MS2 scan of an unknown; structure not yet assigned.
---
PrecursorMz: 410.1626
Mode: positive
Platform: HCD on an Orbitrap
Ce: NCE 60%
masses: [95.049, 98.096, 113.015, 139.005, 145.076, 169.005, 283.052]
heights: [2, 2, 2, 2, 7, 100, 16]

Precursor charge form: [M+H]+. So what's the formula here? C23H24ClN3O2. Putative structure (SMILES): COc1ccc(Cl)cc1C(=O)N1CCC(Cn2ccnc2-c2ccccc2)CC1.
